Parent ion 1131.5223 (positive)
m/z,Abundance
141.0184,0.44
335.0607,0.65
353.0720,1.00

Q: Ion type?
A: [M+H]+
Q: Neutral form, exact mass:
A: 1130.5145
Q: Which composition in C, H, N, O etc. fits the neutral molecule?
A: C54H82O25
Q: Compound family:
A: Lipids and lipid-like molecules > Prenol lipids > Terpene glycosides
Q: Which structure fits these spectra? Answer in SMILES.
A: CC1OC(OC2C(OC3C(OC4C(OC5CCC6(C)C(CCC7(C)C6CC=C6C8CC(C)(C(=O)O)CCC8(C)CCC67C)C5(C)C)OC(C(=O)O)C(O)C4O)OC(C(=O)O)C(O)C3O)OC(C(=O)O)C(O)C2O)C(O)C(O)C1O
Q: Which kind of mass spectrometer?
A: Orbitrap ID-X
Q: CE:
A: stepped or merged NCE 15/20/60
